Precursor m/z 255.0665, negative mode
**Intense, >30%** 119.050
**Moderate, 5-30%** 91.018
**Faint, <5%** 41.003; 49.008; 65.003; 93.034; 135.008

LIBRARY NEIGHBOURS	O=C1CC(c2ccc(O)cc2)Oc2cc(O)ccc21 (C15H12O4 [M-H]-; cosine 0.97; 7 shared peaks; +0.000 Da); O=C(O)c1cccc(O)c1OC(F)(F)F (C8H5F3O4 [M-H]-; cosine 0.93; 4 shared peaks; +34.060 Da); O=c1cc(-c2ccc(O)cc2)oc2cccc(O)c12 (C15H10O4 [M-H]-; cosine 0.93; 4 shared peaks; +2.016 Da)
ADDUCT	[M-H]-
FORMULA	C15H12O4
PRECURSOR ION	C15H11O4-
FRAGMENTS	119.050 C8H7O-; 91.018 C6H3O-
CLASS	Phenylpropanoids and polyketides > Linear 1,3-diarylpropanoids > Chalcones and dihydrochalcones
NP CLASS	Shikimates and Phenylpropanoids / Flavonoids
GROUPS	ketone; phenol; benzene ring
SMILES	O=C(C=Cc1ccc(O)cc1)c1ccc(O)cc1O
NAME	isoliquiritigenin
MAIN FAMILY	Fabaceae
INSTRUMENT	Orbitrap ID-X
COLLISION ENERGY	NCE 60
